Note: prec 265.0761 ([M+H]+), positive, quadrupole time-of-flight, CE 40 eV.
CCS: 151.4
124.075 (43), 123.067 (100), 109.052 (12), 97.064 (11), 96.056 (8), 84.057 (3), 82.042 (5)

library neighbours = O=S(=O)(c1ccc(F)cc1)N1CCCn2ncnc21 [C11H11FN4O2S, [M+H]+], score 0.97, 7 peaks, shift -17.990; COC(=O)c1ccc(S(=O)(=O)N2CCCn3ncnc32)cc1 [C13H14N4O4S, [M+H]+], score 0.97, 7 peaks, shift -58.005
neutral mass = 264.0681
candidate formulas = C7H15ClF2N2O4 (-0.1 ppm), C9H6F2N8 (+1.8 ppm), C6H7F3N8O (-2.5 ppm), C11H12N4O2S (+2.8 ppm), C16H9FN2O (-4.0 ppm); 29 CHNOPSFCl formulas within 10 ppm
formula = C11H12N4O2S
precursor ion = C11H13N4O2S+
fragments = 123.067 C5H7N4+; 109.052 C4H5N4+; 96.056 C4H6N3+; 84.057 C3H6N3+
smiles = O=S(=O)(c1ccccc1)N1CCCn2ncnc21
